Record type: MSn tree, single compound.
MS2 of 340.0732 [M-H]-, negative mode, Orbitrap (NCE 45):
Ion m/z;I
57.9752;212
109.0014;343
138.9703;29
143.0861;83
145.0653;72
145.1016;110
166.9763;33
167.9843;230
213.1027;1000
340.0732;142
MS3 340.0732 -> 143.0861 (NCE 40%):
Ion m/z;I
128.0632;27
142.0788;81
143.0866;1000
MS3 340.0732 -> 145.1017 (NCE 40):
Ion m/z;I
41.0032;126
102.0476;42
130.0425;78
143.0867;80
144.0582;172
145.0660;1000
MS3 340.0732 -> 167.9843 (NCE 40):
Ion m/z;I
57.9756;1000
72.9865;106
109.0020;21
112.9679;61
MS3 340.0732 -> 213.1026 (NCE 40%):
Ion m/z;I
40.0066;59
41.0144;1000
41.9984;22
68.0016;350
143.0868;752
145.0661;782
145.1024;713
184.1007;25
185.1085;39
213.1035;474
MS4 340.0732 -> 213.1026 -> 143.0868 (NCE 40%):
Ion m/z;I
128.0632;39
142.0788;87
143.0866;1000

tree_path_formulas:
C15H13F3N3OS- -(C4H2F3N3OS)-> C11H11-
C15H13F3N3OS- -(C4F3N3OS)-> C11H13-
C15H13F3N3OS- -(C12H12O)-> C3HF3N3S-
Q: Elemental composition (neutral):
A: C15H14F3N3OS
Q: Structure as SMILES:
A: Cc1cc(C)cc(C2(C(=O)Nc3nnc(C(F)(F)F)s3)CC2)c1
